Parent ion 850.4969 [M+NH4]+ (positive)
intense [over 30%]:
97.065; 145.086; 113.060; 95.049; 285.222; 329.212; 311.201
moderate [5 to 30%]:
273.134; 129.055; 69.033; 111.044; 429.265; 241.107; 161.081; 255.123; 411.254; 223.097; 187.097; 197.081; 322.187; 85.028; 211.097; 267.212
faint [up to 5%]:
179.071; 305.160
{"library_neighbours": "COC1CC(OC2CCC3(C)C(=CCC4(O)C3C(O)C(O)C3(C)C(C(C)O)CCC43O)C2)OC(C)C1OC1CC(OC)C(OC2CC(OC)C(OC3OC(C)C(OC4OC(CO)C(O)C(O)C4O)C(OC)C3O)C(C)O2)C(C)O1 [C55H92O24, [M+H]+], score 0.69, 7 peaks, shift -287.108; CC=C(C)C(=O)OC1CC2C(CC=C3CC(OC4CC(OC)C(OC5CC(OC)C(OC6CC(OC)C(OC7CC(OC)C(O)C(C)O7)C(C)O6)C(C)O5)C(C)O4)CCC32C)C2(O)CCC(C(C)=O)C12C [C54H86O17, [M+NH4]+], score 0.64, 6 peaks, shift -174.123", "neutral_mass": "832.4609", "formula": "C45H68O14", "precursor_ion": "C45H72NO14+", "fragments": "285.222 C20H29O+, 145.086 C7H13O3+, 113.060 C6H9O2+, 97.065 C6H9O+, 95.049 C6H7O+", "class": "Lipids and lipid-like molecules > Steroids and steroid derivatives > Steroid esters", "np_class": "Terpenoids > Steroids > Pregnane steroids", "name": "Marsdenoside B", "smiles": "CC=C(C)C(=O)OC1C2C3(C)CCC(OC4CC(OC)C(OC5OC(C)C(O)C(OC)C5O)C(C)O4)CC3CCC23OC32CCC(C(C)=O)C2(C)C1OC(=O)C(C)=CC", "instrument": "Orbitrap ID-X", "collision_energy": "15% (normalized)"}
